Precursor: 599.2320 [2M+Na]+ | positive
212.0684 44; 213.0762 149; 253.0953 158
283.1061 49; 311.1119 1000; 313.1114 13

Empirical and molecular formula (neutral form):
C14H16N4O3
Formula, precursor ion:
C28H32N8NaO6+
What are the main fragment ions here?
311.1119 C14H16N4NaO3+; 212.0684 C11H11NNaO2+
Structure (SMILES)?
n1nn(C2CCN(c3ccccc3OC)C2=O)cc1CO
Title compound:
3-[4-(hydroxymethyl)-1H-1,2,3-triazol-1-yl]-1-(2-methoxyphenyl)pyrrolidin-2-one
MS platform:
Bruker timsTOF Pro 2
Which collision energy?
40 eV
Collision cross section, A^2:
232.9
